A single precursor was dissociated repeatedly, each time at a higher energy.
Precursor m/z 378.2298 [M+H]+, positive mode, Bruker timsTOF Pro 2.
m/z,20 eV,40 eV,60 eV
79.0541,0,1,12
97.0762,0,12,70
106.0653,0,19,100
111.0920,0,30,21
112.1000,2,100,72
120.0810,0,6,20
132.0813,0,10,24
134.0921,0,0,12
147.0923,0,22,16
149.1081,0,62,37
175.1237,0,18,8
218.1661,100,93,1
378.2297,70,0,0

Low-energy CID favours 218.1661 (C13H20N3+), whereas high-energy CID favours 106.0653 (C7H8N+).
Major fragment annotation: 218.1661 C13H20N3+; 175.1237 C11H15N2+; 149.1081 C9H13N2+; 147.0923 C9H11N2+; 132.0813 C9H10N+; 120.0810 C8H10N+; 112.1000 C6H12N2+; 111.0920 C6H11N2+
What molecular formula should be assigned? C22H27N5O
Any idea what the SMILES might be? Cc1ccc(-c2noc(C(C)N3CCN(Cc4ncccc4C)CC3)n2)cc1
